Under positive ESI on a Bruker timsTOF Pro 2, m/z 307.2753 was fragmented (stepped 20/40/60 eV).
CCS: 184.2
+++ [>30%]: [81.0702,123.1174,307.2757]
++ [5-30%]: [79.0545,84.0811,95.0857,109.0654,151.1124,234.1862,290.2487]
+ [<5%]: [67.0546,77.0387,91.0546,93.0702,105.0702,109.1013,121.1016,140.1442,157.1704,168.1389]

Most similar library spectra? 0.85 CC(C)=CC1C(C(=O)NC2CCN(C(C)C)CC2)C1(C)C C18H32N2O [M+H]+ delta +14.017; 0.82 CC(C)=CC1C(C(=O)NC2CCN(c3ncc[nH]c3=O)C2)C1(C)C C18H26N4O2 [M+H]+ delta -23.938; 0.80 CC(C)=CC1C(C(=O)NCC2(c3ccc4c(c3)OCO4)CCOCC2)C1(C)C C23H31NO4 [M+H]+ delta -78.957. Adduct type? [M+H]+. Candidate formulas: C16H35FN2O2 (-0.8 ppm), C19H34N2O (+3.0 ppm), C12H31FN8 (+8.0 ppm). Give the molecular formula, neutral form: C19H34N2O. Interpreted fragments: 290.2487 C19H32NO+, 234.1862 C15H24NO+, 151.1124 C10H15O+, 123.1174 C9H15+, 95.0857 C7H11+, 84.0811 C5H10N+, 81.0702 C6H9+, 79.0545 C6H7+. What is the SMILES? C(C)(C)=CC1C(C(=O)NC2CC(C)(C)NC(C)(C)C2)C1(C)C. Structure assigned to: 2,2-dimethyl-3-(2-methylprop-1-en-1-yl)-N-(2,2,6,6-tetramethylpiperidin-4-yl)cyclopropane-1-carboxamide.
